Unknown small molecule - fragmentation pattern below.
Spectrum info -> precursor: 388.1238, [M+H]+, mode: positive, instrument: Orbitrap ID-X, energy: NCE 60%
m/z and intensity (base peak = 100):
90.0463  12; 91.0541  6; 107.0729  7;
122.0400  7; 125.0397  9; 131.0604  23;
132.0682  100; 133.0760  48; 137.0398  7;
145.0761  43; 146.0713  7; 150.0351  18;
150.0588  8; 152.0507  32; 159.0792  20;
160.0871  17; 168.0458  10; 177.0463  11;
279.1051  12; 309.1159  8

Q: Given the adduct [M+H]+, what is the neutral mass? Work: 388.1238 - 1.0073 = 387.1165 Da.
Within 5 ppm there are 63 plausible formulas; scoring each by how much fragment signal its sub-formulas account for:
C18H18FN5O2S 0.0 ppm, 100%
C17H20ClF2N3O3 +1.0 ppm, 100%
C15H16F3N5O4 +2.8 ppm, 100%
Explained-intensity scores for C18H18FN5O2S and C15H16F3N5O4 are indistinguishable; the molecular formula is C18H18FN5O2S (0.0 ppm, RDBE 12).
Explaining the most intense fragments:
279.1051 C16H12FN4+, loss of C2H7NO2S
160.0871 C9H10N3+, loss of C9H9FN2O2S
159.0792 C9H9N3+, loss of C9H10FN2O2S
125.0397 C7H6FO+, loss of C11H13N5OS
91.0541 C7H7+, loss of C11H12FN5O2S; benzyl/tropylium
Fragment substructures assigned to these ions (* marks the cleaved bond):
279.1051 *Cc1cccc(Nc2ncnc(-c3ccc(F)cc3*)n2)c1
125.0397 *c1ccc(F)cc1OC
91.0541 *Cc1cccc(*)c1
Name: Atuveciclib; Formula: C18H18FN5O2S; SMILES: n1cnc(-c2ccc(F)cc2OC)nc1Nc1cccc(CS(C)(=N)=O)c1
Stereochemistry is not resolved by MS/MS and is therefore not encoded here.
